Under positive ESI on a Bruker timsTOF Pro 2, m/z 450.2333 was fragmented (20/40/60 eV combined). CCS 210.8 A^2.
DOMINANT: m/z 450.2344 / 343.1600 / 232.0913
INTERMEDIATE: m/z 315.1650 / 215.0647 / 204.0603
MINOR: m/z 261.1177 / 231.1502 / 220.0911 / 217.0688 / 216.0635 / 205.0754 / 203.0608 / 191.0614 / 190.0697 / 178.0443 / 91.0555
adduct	[M+H]+
formula	C25H31N5OS
fragments	343.1600 C18H23N4OS+, 232.0913 C12H14N3S+, 204.0603 C10H10N3S+
smiles	Nc1nc(CN2CCC(C(=O)NCc3ccccc3)CC2)nc2sc3c(c12)CCCCC3
